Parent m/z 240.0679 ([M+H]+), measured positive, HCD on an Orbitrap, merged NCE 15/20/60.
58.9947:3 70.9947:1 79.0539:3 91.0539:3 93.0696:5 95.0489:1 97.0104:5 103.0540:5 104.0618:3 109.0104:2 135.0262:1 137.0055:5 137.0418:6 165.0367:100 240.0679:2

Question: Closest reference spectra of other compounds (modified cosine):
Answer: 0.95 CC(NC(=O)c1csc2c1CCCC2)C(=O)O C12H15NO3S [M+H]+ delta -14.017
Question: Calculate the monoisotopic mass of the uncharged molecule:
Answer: 239.0616
Question: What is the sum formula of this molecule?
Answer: C11H13NO3S
Question: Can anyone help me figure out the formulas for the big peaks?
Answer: 165.0367 C9H9OS+, 137.0418 C8H9S+, 137.0055 C7H5OS+
Question: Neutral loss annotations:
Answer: C2H5NO2 (glycine) to 165.0367
Question: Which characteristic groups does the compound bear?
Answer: carboxylic acid, amide, thiophene
Question: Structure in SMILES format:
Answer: O=C(O)CNC(=O)c1cc2c(s1)CCCC2
